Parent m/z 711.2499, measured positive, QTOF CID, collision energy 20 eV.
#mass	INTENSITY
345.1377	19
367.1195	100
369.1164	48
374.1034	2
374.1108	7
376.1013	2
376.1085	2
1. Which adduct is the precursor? [2M+Na]+
2. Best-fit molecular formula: C19H21ClN2O2
